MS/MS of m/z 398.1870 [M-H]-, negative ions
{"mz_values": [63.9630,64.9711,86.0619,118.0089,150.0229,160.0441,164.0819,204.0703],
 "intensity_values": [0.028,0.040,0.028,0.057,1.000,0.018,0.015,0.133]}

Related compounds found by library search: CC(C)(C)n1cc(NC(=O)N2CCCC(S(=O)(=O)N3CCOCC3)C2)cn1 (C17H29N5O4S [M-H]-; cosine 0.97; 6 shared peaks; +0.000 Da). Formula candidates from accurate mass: C17H29N5O4S (+0.6 ppm), C14H30FN5O5S (-2.2 ppm), C10H26F5N9S (-2.3 ppm), C20H31ClFN3S (+7.9 ppm), C11H27FN9O4P (+8.8 ppm); 77 CHNOPSFCl formulas within 10 ppm. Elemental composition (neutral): C17H29N5O4S. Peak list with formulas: 204.0703 C8H14NO3S-; 150.0229 C4H8NO3S-; 64.9711 HO2S-. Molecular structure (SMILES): CC(C)Cn1cc(NC(=O)N2CCCC(S(=O)(=O)N3CCOCC3)C2)cn1. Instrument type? Bruker timsTOF Pro 2. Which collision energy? 40 eV. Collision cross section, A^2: 197.4.
